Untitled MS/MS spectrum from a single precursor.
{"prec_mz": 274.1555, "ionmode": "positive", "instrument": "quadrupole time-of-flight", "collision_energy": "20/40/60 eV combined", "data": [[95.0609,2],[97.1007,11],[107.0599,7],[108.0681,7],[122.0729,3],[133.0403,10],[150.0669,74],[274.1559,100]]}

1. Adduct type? [M+H]+
2. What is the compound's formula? C15H19N3O2
3. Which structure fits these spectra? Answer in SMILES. O=C(Nc1ccc2[nH]c(=O)[nH]c2c1)C1CCCCCC1
